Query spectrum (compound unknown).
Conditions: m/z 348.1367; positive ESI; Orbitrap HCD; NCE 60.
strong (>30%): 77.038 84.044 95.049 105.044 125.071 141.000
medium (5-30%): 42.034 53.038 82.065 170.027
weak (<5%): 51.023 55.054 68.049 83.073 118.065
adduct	[M+H]+
formula	C17H21N3O3S
smiles	Cc1cc(OC2CCN(S(=O)(=O)c3ccccc3)CC2)nc(C)n1
